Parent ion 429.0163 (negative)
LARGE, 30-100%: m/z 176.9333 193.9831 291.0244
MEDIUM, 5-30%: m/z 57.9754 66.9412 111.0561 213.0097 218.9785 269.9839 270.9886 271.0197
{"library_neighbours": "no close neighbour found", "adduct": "[M-H]-", "candidate_formulas": "C17H14Cl2F2N4OS (+0.5 ppm), C16H8F2N8OS2 (+1.2 ppm), C15H13ClFN4O6P (-2.2 ppm); 175 CHNOPSFCl formulas within 5 ppm", "formula": "C17H14Cl2F2N4OS", "rdbe": "11", "name": "BMS-5", "smiles": "CC(C)C(=O)Nc1ncc(-c2cc(C(F)F)nn2-c2c(Cl)cccc2Cl)s1", "instrument": "Orbitrap ID-X", "collision_energy": "NCE 60"}
